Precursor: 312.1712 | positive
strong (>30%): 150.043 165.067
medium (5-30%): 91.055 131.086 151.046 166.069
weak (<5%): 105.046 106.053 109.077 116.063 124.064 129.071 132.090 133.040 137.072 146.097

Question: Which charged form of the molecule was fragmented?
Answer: [M+H]+
Question: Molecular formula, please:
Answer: C18H21N3O2
Question: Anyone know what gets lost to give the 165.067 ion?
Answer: C10H13N
Question: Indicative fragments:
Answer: 91.055 = benzyl/tropylium
Question: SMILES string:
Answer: COc1ncc(C)cc1NC(=O)N1CCCC1c1ccccc1
Question: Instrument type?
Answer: Bruker timsTOF Pro 2
Question: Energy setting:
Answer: 40 eV
Question: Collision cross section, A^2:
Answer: 174.2
